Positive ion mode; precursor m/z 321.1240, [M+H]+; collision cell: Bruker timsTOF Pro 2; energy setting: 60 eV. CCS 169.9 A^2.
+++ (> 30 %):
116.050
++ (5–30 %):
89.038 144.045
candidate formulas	C19H16N2O3 (+2.0 ppm), C16H20ClF3O (+3.9 ppm), C11H20F4N2O2S (-4.5 ppm); 57 CHNOPSFCl formulas within 10 ppm
formula	C19H16N2O3
fragments	144.045 C9H6NO+; 116.050 C8H6N+; 89.038 C7H5+
groups	carboxylic acid; amide; benzene ring; indole
smiles	O=C(O)C1Cc2ccccc2CN1C(=O)c1cccc2cc[nH]c12
name	2-(1H-indole-7-carbonyl)-1,2,3,4-tetrahydroisoquinoline-3-carboxylic acid
